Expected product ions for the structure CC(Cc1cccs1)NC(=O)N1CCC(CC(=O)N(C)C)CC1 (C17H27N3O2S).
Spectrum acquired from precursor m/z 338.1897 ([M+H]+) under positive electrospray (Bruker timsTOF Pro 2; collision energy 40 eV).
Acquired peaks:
dominant (above 30% of base peak) at m/z 72.0445 [C3H6NO+]; 82.0654 [C5H8N+]; 126.0920 [C7H12NO+]; 154.1235 [C9H16NO+]; 197.1292 [C10H17N2O2+].
intermediate (5-30%) at m/z 83.0494 [C5H7O+]; 97.0115 [C5H5S+]; 124.0771 [C7H10NO+]; 125.0427 [C7H9S+]; 152.0708 [C8H10NO2+].
minor (below 5%) at m/z 81.0700 [C6H9+]; 109.0659 [C7H9O+]; 168.1031 [C9H14NO2+]; 171.1500 [C9H19N2O+]; 180.1027 [C10H14NO2+].
